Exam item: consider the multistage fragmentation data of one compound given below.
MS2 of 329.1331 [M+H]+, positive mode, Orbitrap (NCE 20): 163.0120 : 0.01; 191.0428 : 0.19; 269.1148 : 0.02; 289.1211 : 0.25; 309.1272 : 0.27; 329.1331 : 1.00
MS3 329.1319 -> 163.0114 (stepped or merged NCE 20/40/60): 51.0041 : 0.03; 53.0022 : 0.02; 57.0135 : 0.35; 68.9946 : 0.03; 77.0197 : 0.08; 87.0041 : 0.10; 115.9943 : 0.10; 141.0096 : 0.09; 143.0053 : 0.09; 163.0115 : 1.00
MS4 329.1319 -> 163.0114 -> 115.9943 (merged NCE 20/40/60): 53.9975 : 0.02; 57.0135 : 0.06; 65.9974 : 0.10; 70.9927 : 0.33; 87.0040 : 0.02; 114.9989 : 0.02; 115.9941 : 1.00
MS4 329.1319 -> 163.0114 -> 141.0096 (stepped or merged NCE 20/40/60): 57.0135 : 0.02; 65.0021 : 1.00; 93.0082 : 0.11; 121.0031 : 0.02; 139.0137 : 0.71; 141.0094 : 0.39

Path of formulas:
C13H16F3N6O+ -(C8H14N4)-> C5H2F3N2O+ -(CH2FN)-> C4F2NO+
What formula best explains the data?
C13H15F3N6O
Deduced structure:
n1nc(NC(=O)c2cn(CC)nc2C(F)(F)F)n(C2CC2)c1C
